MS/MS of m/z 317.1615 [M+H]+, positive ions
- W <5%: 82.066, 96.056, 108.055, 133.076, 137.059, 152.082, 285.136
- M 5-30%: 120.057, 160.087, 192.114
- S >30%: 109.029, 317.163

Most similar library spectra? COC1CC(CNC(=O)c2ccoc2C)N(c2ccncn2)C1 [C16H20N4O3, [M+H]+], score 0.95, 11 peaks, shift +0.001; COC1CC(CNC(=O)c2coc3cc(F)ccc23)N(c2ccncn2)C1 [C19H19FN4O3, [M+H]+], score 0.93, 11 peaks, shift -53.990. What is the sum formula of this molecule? C16H20N4O3. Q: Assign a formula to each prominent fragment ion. 192.114 C10H14N3O+; 160.087 C9H10N3+; 109.029 C6H5O2+. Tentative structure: COC1CC(CNC(=O)c2cocc2C)N(c2ccncn2)C1. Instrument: Bruker timsTOF Pro 2. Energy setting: 20/40/60 eV combined. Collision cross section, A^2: 175.9.
